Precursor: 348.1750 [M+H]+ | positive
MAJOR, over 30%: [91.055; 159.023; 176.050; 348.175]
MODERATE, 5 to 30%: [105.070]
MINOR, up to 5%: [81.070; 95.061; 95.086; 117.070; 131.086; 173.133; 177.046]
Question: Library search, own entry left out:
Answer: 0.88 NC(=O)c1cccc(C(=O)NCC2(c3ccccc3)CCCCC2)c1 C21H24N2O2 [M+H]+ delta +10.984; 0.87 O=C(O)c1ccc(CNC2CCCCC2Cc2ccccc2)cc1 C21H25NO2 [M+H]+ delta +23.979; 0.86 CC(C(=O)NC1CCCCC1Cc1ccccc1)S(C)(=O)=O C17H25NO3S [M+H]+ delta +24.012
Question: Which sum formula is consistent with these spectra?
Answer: C18H25N3O2S
Question: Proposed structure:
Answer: Cc1nc(S(=O)(=O)NCC2(c3ccccc3)CCCCC2)cn1C
Question: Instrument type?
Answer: Bruker timsTOF Pro 2
Question: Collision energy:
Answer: 20/40/60 eV combined
